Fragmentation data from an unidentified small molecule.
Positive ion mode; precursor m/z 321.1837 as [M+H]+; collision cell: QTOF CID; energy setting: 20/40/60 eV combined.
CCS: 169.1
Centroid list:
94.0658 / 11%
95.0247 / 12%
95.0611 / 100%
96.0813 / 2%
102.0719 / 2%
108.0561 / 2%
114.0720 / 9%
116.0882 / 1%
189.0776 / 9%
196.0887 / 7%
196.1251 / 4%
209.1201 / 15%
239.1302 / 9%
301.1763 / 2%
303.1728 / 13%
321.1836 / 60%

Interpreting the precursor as [M+H]+ gives M = 321.1837 - 1.0073, i.e. 320.1764 Da.
Candidate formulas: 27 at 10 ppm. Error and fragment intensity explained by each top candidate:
C15H21FN6O +1.0 ppm, 99%
C12H22F2N6O2 -2.5 ppm, 80%
C13H26FN4O2P -4.1 ppm, 89%
C14H25FN2O5 +5.2 ppm, 90%
C10H24N8O2S +6.7 ppm, 85%
C15H21FN6O explains the most fragment signal, so it is taken as the formula (+1.0 ppm, 8 rings plus double bonds).
Explaining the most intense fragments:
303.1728 C15H20FN6+, loss of water (H2O)
239.1302 C11H16FN4O+, loss of C4H6N2
209.1201 C10H14FN4+, loss of C5H8N2O
114.0720 C6H9FN+, loss of C9H13N5O
95.0247 C4H3N2O+, loss of C11H19FN4
Putative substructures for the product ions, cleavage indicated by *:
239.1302 *CN1CC(F)CC1CN(C)C(=O)c1cc[nH]n1
114.0720 *CC1CC(F)CN1C*
95.0247 *C(=O)c1cc[nH]n1
Candidate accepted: CN(CC1CC(F)CN1Cc1nccn1C)C(=O)c1cc[nH]n1, C15H21FN6O.
Spatial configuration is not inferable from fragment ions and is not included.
